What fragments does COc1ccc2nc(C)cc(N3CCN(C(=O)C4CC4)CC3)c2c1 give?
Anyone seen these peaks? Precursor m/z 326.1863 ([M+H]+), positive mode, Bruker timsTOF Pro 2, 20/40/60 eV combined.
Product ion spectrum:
big peaks (> 30 %): 326.187 [C19H24N3O2+]
mid-size peaks (5–30 %): 131.073 [C9H9N+] 138.092 [C8H12NO+] 159.068 [C10H9NO+] 201.103 [C12H13N2O+] 215.118 [C13H15N2O+] 258.160 [C15H20N3O+]
small peaks (≤ 5 %): 70.065 [C4H8N+] 130.065 [C9H8N+] 186.088 199.087 [C12H11N2O+]
CCS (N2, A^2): 181.1
